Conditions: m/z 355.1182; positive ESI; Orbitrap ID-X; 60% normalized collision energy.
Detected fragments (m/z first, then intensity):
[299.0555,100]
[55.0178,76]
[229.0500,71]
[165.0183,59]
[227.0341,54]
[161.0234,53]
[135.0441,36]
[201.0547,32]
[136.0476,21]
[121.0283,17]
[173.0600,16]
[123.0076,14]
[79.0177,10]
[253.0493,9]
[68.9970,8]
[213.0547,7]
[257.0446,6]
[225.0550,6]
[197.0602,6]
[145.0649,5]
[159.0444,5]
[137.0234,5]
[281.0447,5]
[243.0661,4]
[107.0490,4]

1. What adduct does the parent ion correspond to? [M+H]+
2. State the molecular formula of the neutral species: C20H18O6
3. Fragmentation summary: 299.0555 C16H11O6+, 253.0493 C15H9O4+, 229.0500 C13H9O4+, 227.0341 C13H7O4+, 201.0547 C12H9O3+, 161.0234 C9H5O3+, 135.0441 C8H7O2+, 79.0177 C5H3O+
4. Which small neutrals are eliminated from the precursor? C4H8 (butene) to 299.0555
5. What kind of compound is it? Isoflavonoids
6. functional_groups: phenol; benzene ring; prenyl
7. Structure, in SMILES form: c1(O)cc(O)c2c(=O)c(-c3ccc(O)cc3O)coc2c1CC=C(C)C
8. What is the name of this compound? 2,3-Dehydrokievitone
9. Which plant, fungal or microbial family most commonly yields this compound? Fabaceae
